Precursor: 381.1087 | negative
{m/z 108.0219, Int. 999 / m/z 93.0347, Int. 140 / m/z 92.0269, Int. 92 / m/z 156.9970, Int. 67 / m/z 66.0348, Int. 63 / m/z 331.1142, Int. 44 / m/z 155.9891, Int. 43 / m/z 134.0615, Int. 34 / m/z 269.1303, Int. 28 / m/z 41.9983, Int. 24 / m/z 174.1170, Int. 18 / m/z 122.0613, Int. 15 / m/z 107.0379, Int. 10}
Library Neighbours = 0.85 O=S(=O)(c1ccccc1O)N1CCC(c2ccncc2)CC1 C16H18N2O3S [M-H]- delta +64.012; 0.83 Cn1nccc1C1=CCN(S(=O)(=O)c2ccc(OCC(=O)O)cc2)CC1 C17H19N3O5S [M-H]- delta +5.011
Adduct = [M-H]-
Formula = C18H20F2N2O3S
Precursor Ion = C18H19F2N2O3S-
Groups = tertiary amine; aniline nitrogen; sulfonamide; benzene ring
Smiles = CCCN1Cc2cccc(NS(=O)(=O)c3ccccc3OC(F)F)c2C1
Instrument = Orbitrap ID-X
Collision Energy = 60% (normalized)
